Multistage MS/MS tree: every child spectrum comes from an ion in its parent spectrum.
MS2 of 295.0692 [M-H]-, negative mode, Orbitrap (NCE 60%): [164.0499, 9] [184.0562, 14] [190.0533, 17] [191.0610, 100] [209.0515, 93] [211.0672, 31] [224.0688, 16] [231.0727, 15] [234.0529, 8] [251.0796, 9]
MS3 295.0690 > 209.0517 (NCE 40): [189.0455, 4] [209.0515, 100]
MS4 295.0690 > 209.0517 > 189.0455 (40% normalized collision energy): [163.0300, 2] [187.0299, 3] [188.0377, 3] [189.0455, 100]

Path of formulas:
C14H10F3N2O2- -(CH4F2O2)-> C13H6FN2- -(FH)-> C13H5N2-
{"formula": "C14H11F3N2O2", "class": "Trifluoromethylbenzenes", "name": "Flunixin", "smiles": "Cc1c(Nc2ncccc2C(=O)O)cccc1C(F)(F)F"}
